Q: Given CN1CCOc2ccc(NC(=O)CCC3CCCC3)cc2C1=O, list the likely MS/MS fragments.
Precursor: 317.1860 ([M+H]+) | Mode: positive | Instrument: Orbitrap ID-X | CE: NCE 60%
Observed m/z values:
n	mz	Relative intensity	ion
1	55.0540	0.34	C4H7+
2	58.0649	0.38	C3H8N+
3	72.0441	0.10	C3H6NO+
4	79.0539	0.90	C6H7+
5	81.0696	0.17	C6H9+
6	106.0649	0.09	C7H8N+
7	107.0853	0.26	C8H11+
8	108.0441	1.00	C6H6NO+
9	134.0598	0.31	C8H8NO+
10	136.0391	0.20	C7H6NO2+
11	136.0754	0.21	C8H10NO+
12	193.0971	0.31	C10H13N2O2+
